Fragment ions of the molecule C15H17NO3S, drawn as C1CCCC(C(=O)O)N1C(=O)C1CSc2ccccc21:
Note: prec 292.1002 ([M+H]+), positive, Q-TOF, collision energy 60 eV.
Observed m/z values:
84.082,22 = C5H10N+
91.055,100 = C7H7+
134.020,4 = C8H6S+
135.027,64 = C8H7S+
